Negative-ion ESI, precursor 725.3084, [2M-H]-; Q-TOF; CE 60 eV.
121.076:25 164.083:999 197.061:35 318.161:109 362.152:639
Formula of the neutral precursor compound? C21H21N3O3. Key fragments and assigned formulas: 362.152 C21H20N3O3-, 318.161 C20H20N3O-, 164.083 C8H10N3O-. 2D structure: O=C(O)CC(NC(=O)c1cnn2c1CCCC2)c1ccc2ccccc2c1. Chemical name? (3S)-3-(naphthalen-2-yl)-3-({4H,5H,6H,7H-pyrazolo[1,5-a]pyridin-3-yl}formamido)propanoic acid.
